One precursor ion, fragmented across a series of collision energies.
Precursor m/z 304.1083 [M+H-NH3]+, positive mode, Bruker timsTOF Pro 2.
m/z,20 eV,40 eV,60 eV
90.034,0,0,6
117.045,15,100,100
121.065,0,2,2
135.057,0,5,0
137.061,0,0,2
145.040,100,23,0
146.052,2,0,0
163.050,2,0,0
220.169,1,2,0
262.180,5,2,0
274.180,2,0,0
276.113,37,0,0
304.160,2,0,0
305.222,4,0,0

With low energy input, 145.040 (C8H5N2O+) is the prominent product ion; with high energy input, 117.045 (C7H5N2+) is.
- List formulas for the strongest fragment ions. 276.113 C17H14N3O+, 145.040 C8H5N2O+, 117.045 C7H5N2+
- What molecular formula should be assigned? C18H16N4O2
- SMILES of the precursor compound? NC(=O)C1Cc2ccccc2CN1C(=O)c1ccc2cc[nH]c2n1
